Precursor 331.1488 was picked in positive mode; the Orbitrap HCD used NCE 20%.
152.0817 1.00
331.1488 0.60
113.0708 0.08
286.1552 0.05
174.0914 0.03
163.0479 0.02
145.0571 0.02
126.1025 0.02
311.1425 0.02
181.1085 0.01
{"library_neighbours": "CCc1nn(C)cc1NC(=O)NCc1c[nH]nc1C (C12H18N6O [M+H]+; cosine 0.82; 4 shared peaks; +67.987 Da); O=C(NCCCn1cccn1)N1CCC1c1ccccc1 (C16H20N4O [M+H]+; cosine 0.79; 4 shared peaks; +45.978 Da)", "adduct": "[M+H]+", "formula": "C13H17F3N6O", "smiles": "CCc1nn(C)cc1NC(=O)NCc1cc(C(F)(F)F)nn1C"}
